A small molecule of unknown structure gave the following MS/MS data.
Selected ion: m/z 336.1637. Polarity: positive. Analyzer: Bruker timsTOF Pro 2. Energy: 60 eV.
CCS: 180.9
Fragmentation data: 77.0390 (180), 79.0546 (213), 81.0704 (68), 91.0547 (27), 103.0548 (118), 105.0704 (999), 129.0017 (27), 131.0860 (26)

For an [M+H]+ ion, the uncharged species has mass 336.1637 - 1.0073 = 335.1564 Da.
Mass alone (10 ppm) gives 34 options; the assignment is C18H25NO3S, error +2.7 ppm, RDBE 7.
Diagnostic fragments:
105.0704 C8H9+, loss of C10H17NO3S
103.0548 C8H7+, loss of C10H19NO3S
81.0704 C6H9+, loss of C12H17NO3S
79.0546 C6H7+, loss of C12H19NO3S
77.0390 C6H5+, loss of C12H21NO3S; phenyl
Cleavage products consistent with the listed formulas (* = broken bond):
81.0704 *CC1(*)CCCC1
77.0390 *c1cccc(*)c1
The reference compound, Cc1cccc(C2(CNC(=O)C3CCS(=O)(=O)C3)CCCC2)c1, has the formula C18H25NO3S.
Mirror-image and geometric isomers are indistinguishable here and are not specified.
